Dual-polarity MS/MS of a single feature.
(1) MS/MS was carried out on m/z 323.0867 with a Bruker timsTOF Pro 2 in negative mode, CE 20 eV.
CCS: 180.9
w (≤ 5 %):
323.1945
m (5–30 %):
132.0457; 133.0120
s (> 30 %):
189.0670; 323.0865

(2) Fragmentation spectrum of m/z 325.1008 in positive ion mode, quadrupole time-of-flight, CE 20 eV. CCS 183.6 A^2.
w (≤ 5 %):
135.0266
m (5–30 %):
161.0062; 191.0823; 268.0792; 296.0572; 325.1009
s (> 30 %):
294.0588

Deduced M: 324.0940 from 323.0867 as [M-H]-, 324.0935 from 325.1008 as [M+H]+.
Formula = C18H16N2O2S
Fragments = from the [M-H]- precursor, 189.0670 C10H9N2O2-; 133.0120 C8H5S-; 132.0457 C8H6NO-
Name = N-[2-methyl-5-(methylcarbamoyl)phenyl]-1-benzothiophene-3-carboxamide
Smiles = N(C(=O)c1csc2ccccc12)c1cc(C(=O)NC)ccc1C
